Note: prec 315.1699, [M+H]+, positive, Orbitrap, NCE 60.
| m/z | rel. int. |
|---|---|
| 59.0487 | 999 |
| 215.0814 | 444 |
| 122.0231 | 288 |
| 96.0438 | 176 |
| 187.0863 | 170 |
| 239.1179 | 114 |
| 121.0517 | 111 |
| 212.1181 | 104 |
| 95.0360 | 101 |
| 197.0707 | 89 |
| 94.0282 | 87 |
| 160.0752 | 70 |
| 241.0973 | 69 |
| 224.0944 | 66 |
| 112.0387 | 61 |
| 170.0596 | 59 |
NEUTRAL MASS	314.1630
PRECURSOR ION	C18H23N2O3+
FRAGMENTS	215.0814 C12H11N2O2+; 122.0231 C6H4NO2+; 59.0487 C3H7O+
FORMULA	C18H22N2O3
RDBE	9
GROUPS	amide, methoxy, benzene ring, pyridine
SMILES	c1cc(C(=O)Nc2ccccc2C(C)C)cc(OCCOC)n1
